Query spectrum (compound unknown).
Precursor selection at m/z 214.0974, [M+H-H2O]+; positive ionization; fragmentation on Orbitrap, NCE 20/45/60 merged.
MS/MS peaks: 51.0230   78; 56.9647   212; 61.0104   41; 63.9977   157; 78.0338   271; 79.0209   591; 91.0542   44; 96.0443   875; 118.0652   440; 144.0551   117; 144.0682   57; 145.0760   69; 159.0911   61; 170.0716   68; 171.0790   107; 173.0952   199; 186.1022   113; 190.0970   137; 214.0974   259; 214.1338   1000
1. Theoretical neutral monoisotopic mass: 231.1008
2. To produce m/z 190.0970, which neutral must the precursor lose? C2
3. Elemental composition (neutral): C12H13N3O2
4. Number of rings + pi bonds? 8
5. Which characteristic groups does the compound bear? carboxylic acid, pyridine, pyrazole
6. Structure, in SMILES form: CC(C)c1cc(C(=O)O)nn1-c1ccccn1
